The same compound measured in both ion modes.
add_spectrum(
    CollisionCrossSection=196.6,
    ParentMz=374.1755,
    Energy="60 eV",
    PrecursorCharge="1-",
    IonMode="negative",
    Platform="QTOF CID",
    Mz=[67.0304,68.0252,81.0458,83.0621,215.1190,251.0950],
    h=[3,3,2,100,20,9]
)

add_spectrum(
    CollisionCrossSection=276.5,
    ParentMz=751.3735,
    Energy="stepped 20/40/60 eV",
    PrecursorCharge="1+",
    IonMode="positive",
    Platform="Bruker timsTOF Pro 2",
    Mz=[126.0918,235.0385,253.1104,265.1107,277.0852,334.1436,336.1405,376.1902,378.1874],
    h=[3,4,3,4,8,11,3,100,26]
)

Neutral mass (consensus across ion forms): 375.1828 from 374.1755 as [M-H]-; 375.1831 from 751.3735 as [2M+H]+
Formula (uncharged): C19H26ClN5O. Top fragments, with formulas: from the [M-H]- precursor, 251.0950 C13H16ClN2O-; 215.1190 C13H15N2O-; 68.0252 C2H2N3-; 67.0304 C3H3N2-. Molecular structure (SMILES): CC1CCCCN1C(=O)c1ccc(NCc2ncnn2C(C)C)cc1Cl.
